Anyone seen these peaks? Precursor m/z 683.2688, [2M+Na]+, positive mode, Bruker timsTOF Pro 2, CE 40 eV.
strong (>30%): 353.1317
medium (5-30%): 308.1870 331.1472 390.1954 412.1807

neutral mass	330.1402
formula	C18H22N2O2S
